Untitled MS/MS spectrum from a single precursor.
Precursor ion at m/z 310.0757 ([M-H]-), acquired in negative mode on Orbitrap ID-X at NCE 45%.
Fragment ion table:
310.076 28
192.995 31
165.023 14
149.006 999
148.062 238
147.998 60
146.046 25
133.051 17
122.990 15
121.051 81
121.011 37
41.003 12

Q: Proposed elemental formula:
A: C15H13N5OS
Q: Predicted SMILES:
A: Cn1ncc2c(NCc3cc(-c4ccoc4)cs3)ncnc21
